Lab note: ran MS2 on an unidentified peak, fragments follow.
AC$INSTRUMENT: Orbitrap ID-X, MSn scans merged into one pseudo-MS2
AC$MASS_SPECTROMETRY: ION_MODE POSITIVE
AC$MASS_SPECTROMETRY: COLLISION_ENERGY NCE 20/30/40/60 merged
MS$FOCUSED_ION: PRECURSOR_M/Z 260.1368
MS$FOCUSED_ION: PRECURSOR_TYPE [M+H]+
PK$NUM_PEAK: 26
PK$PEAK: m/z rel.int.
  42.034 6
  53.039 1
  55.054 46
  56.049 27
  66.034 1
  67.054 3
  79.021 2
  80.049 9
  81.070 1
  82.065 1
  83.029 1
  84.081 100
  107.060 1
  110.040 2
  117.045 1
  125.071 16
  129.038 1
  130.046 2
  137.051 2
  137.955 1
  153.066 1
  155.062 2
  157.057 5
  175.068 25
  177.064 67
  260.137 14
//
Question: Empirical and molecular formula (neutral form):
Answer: C12H16F3N3
Question: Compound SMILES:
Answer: CN(c1ccnc(C(F)(F)F)c1)C1CCNCC1
